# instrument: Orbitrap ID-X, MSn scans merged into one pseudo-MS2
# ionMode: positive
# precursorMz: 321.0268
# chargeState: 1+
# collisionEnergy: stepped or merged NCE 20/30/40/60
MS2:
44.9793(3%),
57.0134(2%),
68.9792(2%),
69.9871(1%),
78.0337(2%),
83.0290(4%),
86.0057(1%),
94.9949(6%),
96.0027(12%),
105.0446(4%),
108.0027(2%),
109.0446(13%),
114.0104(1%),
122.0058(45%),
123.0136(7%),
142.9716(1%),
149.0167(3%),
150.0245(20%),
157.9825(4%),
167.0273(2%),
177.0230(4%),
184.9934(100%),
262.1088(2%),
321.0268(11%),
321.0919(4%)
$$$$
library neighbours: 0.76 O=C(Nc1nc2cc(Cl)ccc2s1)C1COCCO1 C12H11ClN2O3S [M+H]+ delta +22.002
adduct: [M+H]+
neutral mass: 320.0186
formula: C15H10ClFN2OS
diagnostic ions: 109.0446 = fluorobenzyl
rdbe: 11
smiles: O=C(Cc1ccc(F)cc1)Nc1nc2c(Cl)cccc2s1
